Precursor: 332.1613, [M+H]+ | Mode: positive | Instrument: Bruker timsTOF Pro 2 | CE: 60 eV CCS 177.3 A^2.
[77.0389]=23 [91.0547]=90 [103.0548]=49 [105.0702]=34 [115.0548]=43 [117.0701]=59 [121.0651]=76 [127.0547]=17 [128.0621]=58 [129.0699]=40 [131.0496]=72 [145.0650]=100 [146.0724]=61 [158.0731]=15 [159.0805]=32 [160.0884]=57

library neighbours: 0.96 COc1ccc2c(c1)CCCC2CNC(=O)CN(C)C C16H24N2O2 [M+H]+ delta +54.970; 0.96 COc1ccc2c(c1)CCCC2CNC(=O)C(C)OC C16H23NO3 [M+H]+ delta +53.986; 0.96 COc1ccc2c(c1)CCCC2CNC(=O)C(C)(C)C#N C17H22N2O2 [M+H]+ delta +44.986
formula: C17H21N3O4
diagnostic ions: 91.0547 = benzyl/tropylium; 77.0389 = phenyl
smiles: C1C(C)CN(C(=O)Cn2nc(C)oc2=O)C1c1cccc(OC)c1
